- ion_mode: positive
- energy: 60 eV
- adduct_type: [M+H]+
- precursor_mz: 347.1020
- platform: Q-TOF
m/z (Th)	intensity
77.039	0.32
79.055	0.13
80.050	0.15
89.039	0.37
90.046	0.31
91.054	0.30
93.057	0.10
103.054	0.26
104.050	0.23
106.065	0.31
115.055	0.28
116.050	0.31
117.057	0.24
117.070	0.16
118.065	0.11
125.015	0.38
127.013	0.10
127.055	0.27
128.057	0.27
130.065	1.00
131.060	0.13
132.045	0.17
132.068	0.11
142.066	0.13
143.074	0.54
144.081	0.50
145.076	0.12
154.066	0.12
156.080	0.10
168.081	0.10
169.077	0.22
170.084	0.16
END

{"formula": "C15H15ClN6O2", "smiles": "Cc1noc(Cl)c1CCC(=O)Nc1cccc(Cc2nn[nH]n2)c1", "name": "3-(5-chloro-3-methyl-1,2-oxazol-4-yl)-N-{3-[(2H-1,2,3,4-tetrazol-5-yl)methyl]phenyl}propanamide"}
